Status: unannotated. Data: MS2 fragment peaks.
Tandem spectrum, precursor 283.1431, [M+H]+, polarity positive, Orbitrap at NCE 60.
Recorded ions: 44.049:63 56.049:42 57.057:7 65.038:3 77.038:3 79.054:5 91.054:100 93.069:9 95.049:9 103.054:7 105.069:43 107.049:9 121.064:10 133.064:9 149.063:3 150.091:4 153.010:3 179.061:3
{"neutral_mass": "282.1368", "diagnostic_ions": "91.054 = benzyl/tropylium", "formula": "C17H18N2O2", "rdbe": "10", "smiles": "c1ccc2c(c1)OCCN(C(=O)NCc1ccccc1)C2"}
